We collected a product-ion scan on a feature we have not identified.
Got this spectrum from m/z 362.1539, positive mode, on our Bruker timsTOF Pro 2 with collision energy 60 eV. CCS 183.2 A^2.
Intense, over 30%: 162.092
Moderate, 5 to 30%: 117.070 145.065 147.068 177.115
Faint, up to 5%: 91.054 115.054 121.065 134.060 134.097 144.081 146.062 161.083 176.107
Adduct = [M+H]+
Formula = C18H23N3O3S
Smiles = COc1ccc(C)c2c1N(S(=O)(=O)c1cn3c(n1)CCCC3)CCC2
